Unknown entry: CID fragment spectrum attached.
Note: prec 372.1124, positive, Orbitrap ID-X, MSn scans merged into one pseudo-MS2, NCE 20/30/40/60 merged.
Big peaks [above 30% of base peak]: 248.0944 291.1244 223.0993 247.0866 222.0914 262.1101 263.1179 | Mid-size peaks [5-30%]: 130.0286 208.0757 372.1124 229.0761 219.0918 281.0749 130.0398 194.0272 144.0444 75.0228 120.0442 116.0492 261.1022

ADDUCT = [M+H]+
FRAGMENTS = 291.1244 C17H15N4O+, 223.0993 C15H13NO+, 222.0914 C15H12NO+, 194.0272 C9H8NO2S+, 144.0444 C9H6NO+, 120.0442 C7H6NO+, 116.0492 C8H6N+, 75.0228 C6H3+
FORMULA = C17H17N5O3S
RDBE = 12
SMILES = Cc1cc(S(N)(=O)=O)cc(NC(=O)c2cccc(-n3ccnn3)c2)c1C
